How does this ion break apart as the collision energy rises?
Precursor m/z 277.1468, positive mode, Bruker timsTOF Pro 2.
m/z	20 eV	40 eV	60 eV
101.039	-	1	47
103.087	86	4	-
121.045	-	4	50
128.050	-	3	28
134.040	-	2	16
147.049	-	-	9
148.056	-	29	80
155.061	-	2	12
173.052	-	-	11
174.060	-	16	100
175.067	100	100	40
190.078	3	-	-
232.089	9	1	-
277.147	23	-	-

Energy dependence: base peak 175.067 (C10H8FN2+) at low CE -> 174.060 (C10H7FN2+) at high CE.
- In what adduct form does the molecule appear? [M+H]+
- What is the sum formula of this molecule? C14H17FN4O
- SMILES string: CN(C)CC(=O)NC(c1ccc(F)cc1)c1ncc[nH]1
